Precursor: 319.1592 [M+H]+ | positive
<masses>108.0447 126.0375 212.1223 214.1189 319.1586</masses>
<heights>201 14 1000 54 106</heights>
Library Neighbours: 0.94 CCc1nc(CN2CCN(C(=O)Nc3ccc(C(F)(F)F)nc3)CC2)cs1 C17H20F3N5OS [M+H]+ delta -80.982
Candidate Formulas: C11H25F2N2O4P (-0.2 ppm), C8H24ClFN8S (+0.6 ppm), C16H22N4OS (+1.5 ppm), C12H22N4O6 (-6.3 ppm), C17H23N2O2P (+6.9 ppm); 33 CHNOPSFCl formulas within 10 ppm
Formula: C16H22N4OS
Smiles: CCc1nc(CN2CCN(C(=O)c3c[nH]cc3C)CC2)cs1
Instrument: Bruker timsTOF Pro 2
Collision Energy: 20 eV
Ccs: 179.4
